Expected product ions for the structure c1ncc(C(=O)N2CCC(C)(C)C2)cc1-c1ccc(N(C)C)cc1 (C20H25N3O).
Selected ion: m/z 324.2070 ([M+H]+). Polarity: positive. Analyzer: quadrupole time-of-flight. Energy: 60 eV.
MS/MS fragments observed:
BIG PEAKS (over 30%): [211.088 [C13H11N2O+] 199.123 [C13H15N2+] 183.093 [C12H11N2+] 160.100 [C10H12N2+] 157.090 155.074 [C11H9N+] 154.066 [C11H8N+]]
MID-SIZE PEAKS (5 to 30%): [308.176 [C19H22N3O+] 227.118 [C14H15N2O+] 198.116 [C13H14N2+] 197.108 [C13H13N2+] 182.087 [C12H10N2+] 181.077 [C12H9N2+] 172.113 171.105 170.098 169.078 [C11H9N2+] 159.093 [C10H11N2+] 129.071 128.063]
Ion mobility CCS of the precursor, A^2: 191.2
